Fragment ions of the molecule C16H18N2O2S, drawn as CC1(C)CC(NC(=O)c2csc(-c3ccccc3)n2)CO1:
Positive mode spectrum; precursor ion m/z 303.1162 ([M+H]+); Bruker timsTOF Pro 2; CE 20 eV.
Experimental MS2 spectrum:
81.0704 | 10 C6H9+ / 188.0175 | 37 C10H6NOS+ / 205.0439 | 100 C10H9N2OS+ / 206.0276 | 3 C10H8NO2S+ / 229.0440 | 14 C12H9N2OS+ / 247.0543 | 49 C12H11N2O2S+ / 285.1064 | 6 C16H17N2OS+ / 303.1176 | 16 C16H19N2O2S+
Ion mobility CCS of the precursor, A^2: 172.5
